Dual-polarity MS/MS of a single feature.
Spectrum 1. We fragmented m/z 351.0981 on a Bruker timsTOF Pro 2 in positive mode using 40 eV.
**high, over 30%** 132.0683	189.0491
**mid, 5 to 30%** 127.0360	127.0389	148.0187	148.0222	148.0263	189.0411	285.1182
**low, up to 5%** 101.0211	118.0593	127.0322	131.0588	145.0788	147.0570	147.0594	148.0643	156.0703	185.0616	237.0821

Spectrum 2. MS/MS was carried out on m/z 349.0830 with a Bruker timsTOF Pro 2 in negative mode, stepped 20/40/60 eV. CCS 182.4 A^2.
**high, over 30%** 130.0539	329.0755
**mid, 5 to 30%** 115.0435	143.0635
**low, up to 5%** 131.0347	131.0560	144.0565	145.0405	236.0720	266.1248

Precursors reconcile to 350.0908 from 351.0981 as [M+H]+; 350.0903 from 349.0830 as [M-H]-.
- State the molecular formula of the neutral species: C17H16F2N2O2S
- Which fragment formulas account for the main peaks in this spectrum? from the [M-H]- precursor, 329.0755 C17H14FN2O2S-; 130.0539 C8H6N2-
- Suggested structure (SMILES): CCN(c1ccc2[nH]ccc2c1)S(=O)(=O)Cc1c(F)cccc1F
- Molecule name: 1-(2,6-difluorophenyl)-N-ethyl-N-(1H-indol-5-yl)methanesulfonamide
